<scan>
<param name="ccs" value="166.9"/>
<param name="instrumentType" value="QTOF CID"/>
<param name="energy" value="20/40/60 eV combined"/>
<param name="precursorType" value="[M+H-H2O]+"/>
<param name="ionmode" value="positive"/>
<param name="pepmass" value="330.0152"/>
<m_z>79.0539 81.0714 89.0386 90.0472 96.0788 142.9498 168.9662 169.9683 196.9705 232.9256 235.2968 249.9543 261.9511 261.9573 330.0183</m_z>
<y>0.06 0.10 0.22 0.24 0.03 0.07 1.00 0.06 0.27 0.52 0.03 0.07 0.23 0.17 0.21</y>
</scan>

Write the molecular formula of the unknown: C13H18BrNO3S
Connectivity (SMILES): Cc1ccc(Br)c(S(=O)(=O)NCC2CCCC2O)c1
